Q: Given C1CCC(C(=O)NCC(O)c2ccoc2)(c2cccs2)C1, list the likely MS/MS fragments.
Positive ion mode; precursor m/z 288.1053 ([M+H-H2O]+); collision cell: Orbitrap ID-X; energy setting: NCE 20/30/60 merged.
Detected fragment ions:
- Peak: 151.0574 / 100.0 C9H11S+
- Peak: 97.0103 / 52.1 C5H5S+
- Peak: 67.0539 / 23.3 C5H7+
- Peak: 288.1054 / 11.7 C16H18NO2S+
- Peak: 110.0598 / 3.2 C6H8NO+
